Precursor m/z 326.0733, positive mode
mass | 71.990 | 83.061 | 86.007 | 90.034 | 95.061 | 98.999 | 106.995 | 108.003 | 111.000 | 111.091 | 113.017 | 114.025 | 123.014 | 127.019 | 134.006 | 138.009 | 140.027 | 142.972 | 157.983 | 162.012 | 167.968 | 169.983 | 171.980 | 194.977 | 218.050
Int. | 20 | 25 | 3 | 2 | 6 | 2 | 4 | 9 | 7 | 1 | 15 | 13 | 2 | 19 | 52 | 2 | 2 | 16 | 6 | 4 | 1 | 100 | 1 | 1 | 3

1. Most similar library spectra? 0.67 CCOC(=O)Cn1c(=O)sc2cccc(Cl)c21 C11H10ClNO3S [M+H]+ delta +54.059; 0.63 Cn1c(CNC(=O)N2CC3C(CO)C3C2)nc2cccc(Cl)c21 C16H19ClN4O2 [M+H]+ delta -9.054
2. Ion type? [M+H]+
3. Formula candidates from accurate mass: C9H13F2N5O4S (+1.2 ppm), C8H15ClF3N3O5 (+2.4 ppm), C14H16ClN3O2S (+2.6 ppm), C11H20Cl2F3NS (+4.5 ppm), C11H16FNO7S (+8.8 ppm); 82 CHNOPSFCl formulas within 10 ppm
4. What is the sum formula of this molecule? C14H16ClN3O2S
5. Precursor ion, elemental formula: C14H17ClN3O2S+
6. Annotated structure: CCOCC(=O)Nc1cc(Cl)ccc1Sc1nccn1C
7. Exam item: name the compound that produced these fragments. N-{5-chloro-2-[(1-methyl-1H-imidazol-2-yl)sulfanyl]phenyl}-2-ethoxyacetamide
8. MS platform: Bruker timsTOF Pro 2
9. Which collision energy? 60 eV
10. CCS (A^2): 174.2
